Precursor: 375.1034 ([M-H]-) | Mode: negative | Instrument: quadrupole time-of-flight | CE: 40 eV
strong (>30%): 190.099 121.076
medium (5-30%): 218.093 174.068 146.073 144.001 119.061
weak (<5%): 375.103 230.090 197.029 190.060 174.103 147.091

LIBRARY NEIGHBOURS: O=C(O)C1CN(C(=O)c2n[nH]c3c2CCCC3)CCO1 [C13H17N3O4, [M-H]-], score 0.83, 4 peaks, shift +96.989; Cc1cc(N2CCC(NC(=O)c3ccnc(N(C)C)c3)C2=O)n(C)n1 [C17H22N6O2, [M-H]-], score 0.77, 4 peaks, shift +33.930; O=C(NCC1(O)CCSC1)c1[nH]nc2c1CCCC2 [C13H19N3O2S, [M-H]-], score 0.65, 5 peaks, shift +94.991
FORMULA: C18H18ClFN4O2
SMILES: O=C(NC1CCN(c2ccc(F)c(Cl)c2)C1=O)c1cnn2c1CCCC2
NAME: N-[1-(3-chloro-4-fluorophenyl)-2-oxopyrrolidin-3-yl]-4H,5H,6H,7H-pyrazolo[1,5-a]pyridine-3-carboxamide
